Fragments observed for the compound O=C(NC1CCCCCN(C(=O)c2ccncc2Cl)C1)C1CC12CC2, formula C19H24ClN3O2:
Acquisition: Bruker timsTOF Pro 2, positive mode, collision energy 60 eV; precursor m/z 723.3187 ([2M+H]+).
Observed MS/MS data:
strong (>30%): 112.076 251.095
medium (5-30%): 68.060 110.098 139.988
Ion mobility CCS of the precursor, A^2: 284.1
